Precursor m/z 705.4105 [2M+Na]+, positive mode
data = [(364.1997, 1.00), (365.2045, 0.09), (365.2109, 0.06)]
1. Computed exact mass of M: 341.2103
2. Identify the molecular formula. C20H27N3O2
3. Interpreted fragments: 364.1997 C20H27N3NaO2+
4. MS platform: Bruker timsTOF Pro 2
5. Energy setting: 20/40/60 eV combined
6. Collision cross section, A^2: 257.2
